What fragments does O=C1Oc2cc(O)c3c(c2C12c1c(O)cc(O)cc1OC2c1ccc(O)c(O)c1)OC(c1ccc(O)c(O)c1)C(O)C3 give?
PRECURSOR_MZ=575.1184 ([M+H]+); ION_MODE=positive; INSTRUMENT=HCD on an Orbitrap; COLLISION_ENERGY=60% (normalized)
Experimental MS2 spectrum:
# intense, > 30 %
123.0438 [C7H7O2+], 237.0549 [C15H9O3+], 257.0446 [C14H9O5+], 258.0525 [C14H10O5+], 265.0500 [C16H9O4+], 283.0607 [C16H11O5+]
# moderate, 5–30 %
137.0234 [C7H5O3+], 147.0444 [C9H7O2+], 213.0554 [C13H9O3+], 229.0501 [C13H9O4+], 271.0606 [C15H11O5+], 299.0551 [C16H11O6+]
